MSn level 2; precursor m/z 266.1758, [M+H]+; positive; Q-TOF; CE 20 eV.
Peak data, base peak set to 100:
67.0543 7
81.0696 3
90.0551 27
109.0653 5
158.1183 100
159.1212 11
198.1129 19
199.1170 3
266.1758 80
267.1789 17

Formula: C15H23NO3
Smiles: C(=O)(CN(C(=O)CC1C=CCC1)C1CCCC1)OC
